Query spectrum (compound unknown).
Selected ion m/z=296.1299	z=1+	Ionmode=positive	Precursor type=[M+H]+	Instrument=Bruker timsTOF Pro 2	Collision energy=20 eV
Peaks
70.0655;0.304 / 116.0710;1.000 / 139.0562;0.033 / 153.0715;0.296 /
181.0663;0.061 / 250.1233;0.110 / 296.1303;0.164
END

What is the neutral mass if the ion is [M+H]+? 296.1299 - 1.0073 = 295.1226 Da.
Taking C15H18FNO4 from the 26 candidates at 10 ppm (+2.2 ppm error, RDBE 7).
Identify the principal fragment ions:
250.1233 C14H17FNO2+, loss of formic acid (or H2O + CO) (CH2O2)
181.0663 C10H10FO2+, loss of C5H9NO2
153.0715 C9H10FO+, loss of C6H9NO3
139.0562 C8H8FO+, loss of C7H11NO3
116.0710 C5H10NO2+, loss of C10H9FO2
70.0655 C4H8N+, loss of C11H11FO4; pyrrolinium (proline/pyrrolidine immonium)
This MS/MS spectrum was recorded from COc1cccc(CCC(=O)N2CCCC2C(=O)O)c1F, which has the formula C15H18FNO4.
